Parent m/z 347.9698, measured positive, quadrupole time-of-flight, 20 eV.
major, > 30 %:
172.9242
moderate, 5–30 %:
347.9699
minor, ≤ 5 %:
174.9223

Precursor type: [M+H]+
So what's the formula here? C15H10BrNO2S
Assign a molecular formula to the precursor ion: C15H11BrNO2S+
Peak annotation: 172.9242 C5H2BrO2+
Precursor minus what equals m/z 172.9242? C10H9NS
Canonical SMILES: O=C(Nc1ccccc1-c1cccs1)c1ccoc1Br
Name: 2-bromo-N-[2-(thiophen-2-yl)phenyl]furan-3-carboxamide
